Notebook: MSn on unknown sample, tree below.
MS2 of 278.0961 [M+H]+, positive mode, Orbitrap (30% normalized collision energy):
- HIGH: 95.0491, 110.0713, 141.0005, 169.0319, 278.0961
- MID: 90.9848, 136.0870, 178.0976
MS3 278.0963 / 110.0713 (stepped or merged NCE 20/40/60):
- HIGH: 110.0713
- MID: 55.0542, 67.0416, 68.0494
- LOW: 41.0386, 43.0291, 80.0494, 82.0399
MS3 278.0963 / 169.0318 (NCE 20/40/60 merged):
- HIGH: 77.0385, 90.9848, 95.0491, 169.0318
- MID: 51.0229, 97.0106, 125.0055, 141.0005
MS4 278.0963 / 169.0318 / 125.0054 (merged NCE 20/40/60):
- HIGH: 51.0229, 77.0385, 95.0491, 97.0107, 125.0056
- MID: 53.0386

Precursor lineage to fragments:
C13H16N3O2S+, minus C8H8O2S gives C5H8N3+
C13H16N3O2S+, minus C5H7N3 gives C8H9O2S+, minus C2H4O gives C6H5OS+
Question: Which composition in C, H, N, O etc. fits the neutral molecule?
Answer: C13H15N3O2S
Question: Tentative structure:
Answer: O=S(=O)(CCn1cc(C2CC2)nn1)c1ccccc1
Question: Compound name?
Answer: 1-[2-(benzenesulfonyl)ethyl]-4-cyclopropyl-1H-1,2,3-triazole
